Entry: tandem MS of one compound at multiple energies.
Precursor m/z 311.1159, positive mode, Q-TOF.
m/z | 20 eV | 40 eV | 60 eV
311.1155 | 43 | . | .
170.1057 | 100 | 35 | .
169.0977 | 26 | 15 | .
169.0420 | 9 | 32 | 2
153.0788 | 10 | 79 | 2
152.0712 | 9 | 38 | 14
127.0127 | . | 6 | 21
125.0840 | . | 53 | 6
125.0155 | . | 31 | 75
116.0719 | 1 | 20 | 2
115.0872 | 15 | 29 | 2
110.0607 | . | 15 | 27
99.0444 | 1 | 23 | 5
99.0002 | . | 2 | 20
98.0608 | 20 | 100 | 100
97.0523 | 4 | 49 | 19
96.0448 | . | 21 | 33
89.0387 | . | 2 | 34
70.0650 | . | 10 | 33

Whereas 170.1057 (C8H14N2O2+) is the most intense fragment under gentle conditions, 98.0608 (C5H8NO+) prevails under harsh ones.
Precursor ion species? [M+H]+. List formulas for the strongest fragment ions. 170.1057 C8H14N2O2+; 169.0977 C8H13N2O2+; 169.0420 C9H10ClO+; 152.0712 C8H10NO2+; 125.0840 C7H11NO+; 125.0155 C7H6Cl+; 116.0719 C5H10NO2+; 115.0872 C5H11N2O+. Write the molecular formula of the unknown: C15H19ClN2O3. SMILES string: Cc1cc(Cl)ccc1OC(C)C(=O)NC1CCC(=O)NC1.
